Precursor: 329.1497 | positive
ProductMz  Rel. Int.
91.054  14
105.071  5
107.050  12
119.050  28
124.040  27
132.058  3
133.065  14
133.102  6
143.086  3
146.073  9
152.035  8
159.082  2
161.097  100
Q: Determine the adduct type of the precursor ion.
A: [M+H]+
Q: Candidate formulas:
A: C9H22FN6O4P (0.0 ppm), C18H20N2O4 (+0.4 ppm), C12H29N2O2PS2 (+4.9 ppm); 53 CHNOPSFCl formulas within 10 ppm
Q: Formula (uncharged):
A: C18H20N2O4
Q: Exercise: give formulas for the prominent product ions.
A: 161.097 C11H13O+; 133.065 C9H9O+; 124.040 C6H6NO2+; 119.050 C8H7O+; 91.054 C7H7+
Q: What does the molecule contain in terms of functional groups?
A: amide; benzene ring; furan
Q: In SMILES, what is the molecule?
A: CC1(C)CC(NC(=O)c2ccoc2CC(N)=O)c2ccccc2O1
Q: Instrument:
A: Bruker timsTOF Pro 2
Q: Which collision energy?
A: 40 eV
Q: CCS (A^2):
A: 183.0
